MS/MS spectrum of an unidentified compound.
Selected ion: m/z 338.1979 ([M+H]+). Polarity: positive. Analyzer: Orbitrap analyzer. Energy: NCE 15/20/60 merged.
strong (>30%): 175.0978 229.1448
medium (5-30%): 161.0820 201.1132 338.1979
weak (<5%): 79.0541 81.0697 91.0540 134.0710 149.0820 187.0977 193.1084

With [M+H]+ as the ion type, we get M = 338.1979 - 1.0073 = 337.1906.
Entry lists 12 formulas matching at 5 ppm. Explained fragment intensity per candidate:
C11H25ClFN9 +0.2 ppm, 63%
C19H23N5O +1.1 ppm, 100%
C16H24FN5O2 -2.3 ppm, 100%
C11H27N7O3S +3.0 ppm, 61%
Coverage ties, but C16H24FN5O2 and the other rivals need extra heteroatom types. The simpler C19H23N5O is right (+1.1 ppm; RDBE 11).
Taking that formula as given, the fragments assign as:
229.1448 C13H17N4+, loss of C6H7NO
201.1132 C11H13N4+, loss of C8H11NO
187.0977 C10H11N4+, loss of C9H13NO
175.0978 C9H11N4+, loss of C10H13NO
161.0820 C8H9N4+, loss of C11H15NO
Substructure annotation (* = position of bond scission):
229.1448 *CC1CCCN(c2nc3cccnc3n2C)C1
What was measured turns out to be Cc1cccc(OCC2CCCN(c3nc4cccnc4n3C)C2)n1, i.e. C19H23N5O.
